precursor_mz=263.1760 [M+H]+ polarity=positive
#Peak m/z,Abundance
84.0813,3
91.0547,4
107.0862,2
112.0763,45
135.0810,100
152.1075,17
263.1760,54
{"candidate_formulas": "C12H23FN2O3 (-2.1 ppm), C15H22N2O2 (+2.3 ppm), C13H27O3P (-4.0 ppm), C8H19FN8O (+8.2 ppm); 7 CHNOPSFCl formulas within 10 ppm", "formula": "C15H22N2O2", "fragments": "152.1075 C9H14NO+, 135.0810 C9H11O+, 112.0763 C6H10NO+", "smiles": "CCOc1ccccc1CNC(=O)C1CCNCC1", "instrument": "Bruker timsTOF Pro 2", "collision_energy": "20 eV", "ccs": "167.0"}
